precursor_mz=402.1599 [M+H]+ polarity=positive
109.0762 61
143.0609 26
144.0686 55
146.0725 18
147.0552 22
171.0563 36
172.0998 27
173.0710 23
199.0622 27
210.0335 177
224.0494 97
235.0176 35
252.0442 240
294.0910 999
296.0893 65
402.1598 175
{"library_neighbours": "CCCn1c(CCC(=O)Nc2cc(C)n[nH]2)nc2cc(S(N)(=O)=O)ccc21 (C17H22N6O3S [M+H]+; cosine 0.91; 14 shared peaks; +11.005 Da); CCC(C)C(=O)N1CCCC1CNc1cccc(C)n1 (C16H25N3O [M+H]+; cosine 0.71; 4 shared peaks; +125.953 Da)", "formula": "C19H23N5O3S", "fragments": "294.0910 C13H16N3O3S+; 144.0686 C9H8N2+; 109.0762 C6H9N2+", "smiles": "CCCn1c(CCC(=O)Nc2ccc(C)cn2)nc2cc(S(N)(=O)=O)ccc21", "instrument": "Bruker timsTOF Pro 2", "collision_energy": "20/40/60 eV combined", "ccs": "201.1"}
